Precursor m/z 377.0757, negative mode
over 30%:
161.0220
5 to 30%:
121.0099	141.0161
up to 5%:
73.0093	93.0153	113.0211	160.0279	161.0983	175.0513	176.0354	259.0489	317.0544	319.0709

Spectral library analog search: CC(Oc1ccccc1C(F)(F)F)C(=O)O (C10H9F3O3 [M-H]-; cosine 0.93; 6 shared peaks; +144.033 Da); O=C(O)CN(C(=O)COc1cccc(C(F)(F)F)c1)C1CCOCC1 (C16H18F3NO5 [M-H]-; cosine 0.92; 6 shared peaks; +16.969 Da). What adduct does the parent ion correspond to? [M-H]-. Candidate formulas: C18H13F3N2O4 (+0.6 ppm), C20H17ClF2O3 (-1.2 ppm), C11H16FN6O6P (-6.1 ppm), C16H12F6N2O2 (+7.1 ppm), C13H14N8O4S (-7.7 ppm); 167 CHNOPSFCl formulas within 10 ppm. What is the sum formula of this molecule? C18H13F3N2O4. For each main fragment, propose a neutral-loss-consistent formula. 161.0220 C7H4F3O-; 141.0161 C7H3F2O-; 121.0099 C7H2FO-. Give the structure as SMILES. CN1C(=O)c2ccc(NC(=O)COc3cccc(C(F)(F)F)c3)cc2C1=O. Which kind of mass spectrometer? Bruker timsTOF Pro 2. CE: 60 eV. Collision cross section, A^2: 187.7.
